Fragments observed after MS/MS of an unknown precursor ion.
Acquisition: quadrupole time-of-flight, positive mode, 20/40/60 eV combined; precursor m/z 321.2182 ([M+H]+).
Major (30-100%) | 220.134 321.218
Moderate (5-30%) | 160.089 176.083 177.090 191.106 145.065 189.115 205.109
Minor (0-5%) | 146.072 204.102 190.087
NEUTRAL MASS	320.2100
FORMULA	C18H28N2O3
SMILES	COc1cc2c(cc1OC)CCN(CCC(=O)NC(C)C)CC2
NAME	3-(7,8-dimethoxy-2,3,4,5-tetrahydro-1H-3-benzazepin-3-yl)-N-(propan-2-yl)propanamide
